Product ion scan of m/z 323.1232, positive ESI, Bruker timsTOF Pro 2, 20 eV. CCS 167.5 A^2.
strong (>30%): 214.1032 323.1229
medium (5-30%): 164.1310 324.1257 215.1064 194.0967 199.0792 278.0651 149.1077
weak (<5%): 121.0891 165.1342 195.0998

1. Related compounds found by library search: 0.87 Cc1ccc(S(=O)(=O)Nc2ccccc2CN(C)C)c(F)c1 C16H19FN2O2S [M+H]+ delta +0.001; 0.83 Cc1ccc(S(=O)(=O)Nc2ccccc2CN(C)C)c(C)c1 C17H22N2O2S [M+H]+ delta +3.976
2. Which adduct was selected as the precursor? [M+H]+
3. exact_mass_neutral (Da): 322.1151
4. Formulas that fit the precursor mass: C16H19FN2O2S (+2.5 ppm), C8H16ClFN10O (-6.8 ppm), C11H17F3N6S (-8.8 ppm); 60 CHNOPSFCl formulas within 10 ppm
5. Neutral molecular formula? C16H19FN2O2S
6. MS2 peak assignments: 278.0651 C14H13FNO2S+; 164.1310 C10H16N2+; 149.1077 C9H13N2+; 121.0891 C8H11N+
7. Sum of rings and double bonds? 8
8. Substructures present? tertiary amine; aniline nitrogen; sulfonamide; benzene ring; aryl fluoride
9. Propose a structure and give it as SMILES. Cc1ccc(NS(=O)(=O)c2ccccc2F)c(CN(C)C)c1
